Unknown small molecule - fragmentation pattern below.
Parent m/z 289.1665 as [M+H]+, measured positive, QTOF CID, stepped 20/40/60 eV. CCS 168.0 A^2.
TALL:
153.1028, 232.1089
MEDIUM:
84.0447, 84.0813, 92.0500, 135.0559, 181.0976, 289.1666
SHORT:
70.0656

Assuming [M+H]+, subtracting the adduct gives 289.1665 - 1.0073 = 288.1592 Da for the neutral.
Within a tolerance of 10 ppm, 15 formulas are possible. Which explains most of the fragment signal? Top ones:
C12H21FN4O3 -1.9 ppm, 69%
C15H20N4O2 +2.1 ppm, 100%
C13H25N2O3P -3.7 ppm, 69%
C8H17FN10O +7.4 ppm, 71%
Final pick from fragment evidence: C15H20N4O2, at +2.1 ppm, RDBE 8.
Fragment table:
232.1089 C12H14N3O2+, loss of C3H7N
181.0976 C9H13N2O2+, loss of C6H8N2
153.1028 C8H13N2O+, loss of C7H8N2O
135.0559 C7H7N2O+, loss of C8H14N2O
84.0447 C4H6NO+, loss of C11H15N3O
Observed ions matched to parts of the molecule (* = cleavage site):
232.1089 *C(=O)N1CCCC1C(=O)Nc1cccc(C)n1
181.0976 *C(=O)C1CCCN1C(=O)N1CCC1
153.1028 *C1CCCN1C(=O)N1CCC1
135.0559 *C(=O)Nc1cccc(C)n1
ID: Cc1cccc(NC(=O)C2CCCN2C(=O)N2CCC2)n1  FORMULA: C15H20N4O2
